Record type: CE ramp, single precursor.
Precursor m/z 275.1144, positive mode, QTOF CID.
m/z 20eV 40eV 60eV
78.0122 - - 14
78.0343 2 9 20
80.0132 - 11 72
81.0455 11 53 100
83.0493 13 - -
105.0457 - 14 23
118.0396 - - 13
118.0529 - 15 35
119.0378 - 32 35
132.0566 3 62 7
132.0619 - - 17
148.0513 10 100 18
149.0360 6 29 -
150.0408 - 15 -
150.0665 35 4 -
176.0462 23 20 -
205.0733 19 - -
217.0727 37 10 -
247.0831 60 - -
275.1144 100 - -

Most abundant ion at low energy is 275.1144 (C13H15N4O3+); at high energy it is 81.0455 (C4H5N2+).
1. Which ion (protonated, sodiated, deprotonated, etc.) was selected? [M+H]+
2. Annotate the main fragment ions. 247.0831 C11H11N4O3+; 217.0727 C10H9N4O2+; 205.0733 C9H9N4O2+; 176.0462 C8H6N3O2+; 150.0665 C7H8N3O+; 149.0360 C7H5N2O2+; 148.0513 C7H6N3O+; 132.0566 C7H6N3+
3. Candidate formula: C13H14N4O3
4. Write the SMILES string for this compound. C1CC2(COC2)N1C(=O)c1cc(Cn2cccn2)on1
